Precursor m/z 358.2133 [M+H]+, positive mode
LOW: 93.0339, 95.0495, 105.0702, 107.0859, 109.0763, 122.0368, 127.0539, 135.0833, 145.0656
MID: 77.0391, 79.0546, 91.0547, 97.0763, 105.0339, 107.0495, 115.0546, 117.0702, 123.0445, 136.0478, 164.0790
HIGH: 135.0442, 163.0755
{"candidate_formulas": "C12H29ClFN7O2 (+1.4 ppm), C20H27N3O3 (+2.2 ppm), C19H32ClNO3 (-2.9 ppm), C15H28ClN7O (+4.6 ppm), C17H28F5NO (-8.6 ppm); 41 CHNOPSFCl formulas within 10 ppm", "formula": "C20H27N3O3", "fragments": "163.0755 C10H11O2+, 135.0442 C8H7O2+, 123.0445 C7H7O2+, 117.0702 C9H9+, 107.0495 C7H7O+, 97.0763 C5H9N2+, 79.0546 C6H7+, 77.0391 C6H5+", "groups": "methoxy; tertiary amine; benzene ring; pyrrolidine; imidazole", "smiles": "COC1CC(c2nc(C)c(C)[nH]2)N(Cc2cccc3c2OCCCO3)C1", "instrument": "Bruker timsTOF Pro 2", "collision_energy": "60 eV", "ccs": "179.1"}
